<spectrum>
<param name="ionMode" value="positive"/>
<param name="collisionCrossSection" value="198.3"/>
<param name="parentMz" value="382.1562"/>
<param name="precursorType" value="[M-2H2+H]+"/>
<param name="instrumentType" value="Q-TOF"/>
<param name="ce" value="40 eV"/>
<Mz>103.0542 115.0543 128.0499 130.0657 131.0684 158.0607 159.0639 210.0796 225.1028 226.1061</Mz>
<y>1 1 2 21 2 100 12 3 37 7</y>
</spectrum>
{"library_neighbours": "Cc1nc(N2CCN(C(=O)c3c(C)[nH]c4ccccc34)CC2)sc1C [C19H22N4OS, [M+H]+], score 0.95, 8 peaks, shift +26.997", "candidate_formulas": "C11H22F3N9O3 (+1.2 ppm), C17H23N9S (+1.3 ppm), C16H25ClFN7O (+2.4 ppm), C24H23N3O2 (+3.1 ppm); 76 CHNOPSFCl formulas within 10 ppm", "formula": "C24H23N3O2", "precursor_ion": "C24H20N3O2+", "fragments": "225.1028 C14H13N2O+; 210.0796 C13H10N2O+; 158.0607 C10H8NO+; 130.0657 C9H8N+", "smiles": "COc1ccc2[nH]cc(C3=CCN(Cc4cc5ccccc5[nH]c4=O)CC3)c2c1", "name": "3-{[4-(5-methoxy-1H-indol-3-yl)-1,2,3,6-tetrahydropyridin-1-yl]methyl}-1,2-dihydroquinolin-2-one"}
